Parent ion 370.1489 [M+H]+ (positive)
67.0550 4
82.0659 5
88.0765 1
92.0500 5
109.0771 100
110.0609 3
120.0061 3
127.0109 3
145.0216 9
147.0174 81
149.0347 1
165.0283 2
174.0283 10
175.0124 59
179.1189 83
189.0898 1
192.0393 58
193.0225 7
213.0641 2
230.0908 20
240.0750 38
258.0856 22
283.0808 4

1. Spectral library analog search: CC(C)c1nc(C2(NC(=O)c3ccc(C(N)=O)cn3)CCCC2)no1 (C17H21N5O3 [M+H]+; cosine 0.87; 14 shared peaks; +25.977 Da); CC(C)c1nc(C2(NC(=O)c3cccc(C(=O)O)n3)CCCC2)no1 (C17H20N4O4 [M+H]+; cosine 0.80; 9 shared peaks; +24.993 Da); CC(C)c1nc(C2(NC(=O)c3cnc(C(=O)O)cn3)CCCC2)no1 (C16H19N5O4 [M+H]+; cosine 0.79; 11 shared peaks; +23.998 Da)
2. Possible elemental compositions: C16H18F3N5O2 (+1.0 ppm), C20H26Cl2FN (-2.7 ppm), C18H27NO3S2 (-4.4 ppm), C19H25F2NS2 (+5.4 ppm), C12H25Cl2N7O2 (-8.3 ppm); 76 CHNOPSFCl formulas within 10 ppm
3. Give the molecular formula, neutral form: C16H18F3N5O2
4. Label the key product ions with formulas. 192.0393 C6H5F3N3O+, 175.0124 C6H2F3N2O+, 147.0174 C5H2F3N2+
5. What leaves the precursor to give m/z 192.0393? C10H14N2O
6. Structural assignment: CC(C)c1nc(C2(NC(=O)c3cncc(C(F)(F)F)n3)CCCC2)no1
7. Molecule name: N-{1-[5-(propan-2-yl)-1,2,4-oxadiazol-3-yl]cyclopentyl}-6-(trifluoromethyl)pyrazine-2-carboxamide
8. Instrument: Bruker timsTOF Pro 2
9. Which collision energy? 40 eV
10. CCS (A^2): 183.1
